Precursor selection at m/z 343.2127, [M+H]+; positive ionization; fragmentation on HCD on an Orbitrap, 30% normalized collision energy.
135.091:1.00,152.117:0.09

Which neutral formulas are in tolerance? C15H31FO7 (+0.1 ppm), C19H26N4O2 (-0.4 ppm), C10H28FN8O2P (-0.8 ppm), C13H32Cl2N6 (-3.3 ppm), C16H27FN4O3 (-3.8 ppm); 17 CHNOPSFCl formulas within 5 ppm
Top-ranked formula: C19H26N4O2
Precursor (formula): C19H27N4O2+
Annotate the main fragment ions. 152.117 C8H14N3+, 135.091 C8H11N2+
Which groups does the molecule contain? urea, benzene ring, pyrazole
Deduced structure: CCCCOc1ccc(NC(=O)NCc2cc(C3CC3)n(C)n2)cc1
